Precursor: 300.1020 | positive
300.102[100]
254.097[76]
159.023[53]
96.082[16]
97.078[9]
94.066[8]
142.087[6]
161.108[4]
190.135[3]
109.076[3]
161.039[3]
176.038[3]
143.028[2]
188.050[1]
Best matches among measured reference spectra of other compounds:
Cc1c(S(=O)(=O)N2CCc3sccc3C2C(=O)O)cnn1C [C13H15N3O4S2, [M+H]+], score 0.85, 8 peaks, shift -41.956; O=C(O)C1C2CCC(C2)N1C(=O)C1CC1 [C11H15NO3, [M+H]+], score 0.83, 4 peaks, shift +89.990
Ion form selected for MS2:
[M+H]+
Give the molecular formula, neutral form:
C12H17N3O4S
What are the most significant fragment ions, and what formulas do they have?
254.097 C11H16N3O2S+; 159.023 C5H7N2O2S+; 96.082 C6H10N+
What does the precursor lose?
CH2O2 (formic acid (or H2O + CO)) to 254.097
Output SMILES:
Cc1n[nH]c(C)c1S(=O)(=O)N1CC2(CCC2)C1C(=O)O
MS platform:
Bruker timsTOF Pro 2
Which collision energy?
20 eV
CCS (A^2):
166.6
